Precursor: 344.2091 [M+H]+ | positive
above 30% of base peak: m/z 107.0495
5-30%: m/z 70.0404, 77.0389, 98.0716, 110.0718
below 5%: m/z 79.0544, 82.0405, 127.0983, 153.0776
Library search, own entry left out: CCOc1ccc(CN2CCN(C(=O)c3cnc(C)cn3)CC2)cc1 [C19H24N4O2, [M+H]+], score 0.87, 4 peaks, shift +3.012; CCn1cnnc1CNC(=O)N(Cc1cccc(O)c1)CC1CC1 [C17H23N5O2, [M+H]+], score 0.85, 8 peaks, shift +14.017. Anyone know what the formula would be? C18H25N5O2. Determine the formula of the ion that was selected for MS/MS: C18H26N5O2+. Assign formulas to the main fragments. 110.0718 C5H8N3+, 107.0495 C7H7O+, 77.0389 C6H5+. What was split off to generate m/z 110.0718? C13H18N2O2. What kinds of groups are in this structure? urea, benzene ring. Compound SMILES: CCn1cnnc1CNC(=O)NCc1ccc(OC2CCCC2)cc1. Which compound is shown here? 1-{[4-(cyclopentyloxy)phenyl]methyl}-3-[(4-ethyl-4H-1,2,4-triazol-3-yl)methyl]urea. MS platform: Bruker timsTOF Pro 2. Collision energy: 60 eV. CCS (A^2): 189.1.
